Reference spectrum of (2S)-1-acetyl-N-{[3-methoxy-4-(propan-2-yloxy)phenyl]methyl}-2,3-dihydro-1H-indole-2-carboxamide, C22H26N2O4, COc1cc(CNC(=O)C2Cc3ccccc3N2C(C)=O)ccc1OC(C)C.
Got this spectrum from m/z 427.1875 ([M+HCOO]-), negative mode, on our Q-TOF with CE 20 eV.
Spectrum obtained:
**abundant (> 30 %)** 339.172 [C20H23N2O3-] 381.182 [C22H25N2O4-]
**less abundant (5–30 %)** 340.170
CCS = 207.2
